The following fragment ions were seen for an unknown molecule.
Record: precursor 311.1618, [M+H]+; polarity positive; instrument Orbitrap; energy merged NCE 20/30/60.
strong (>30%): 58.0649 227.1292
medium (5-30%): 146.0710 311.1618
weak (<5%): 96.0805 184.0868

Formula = C16H18N6O
Smiles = Cc1nnc(CN2CC3CN(c4ccc(C#N)cn4)CC3C2)o1
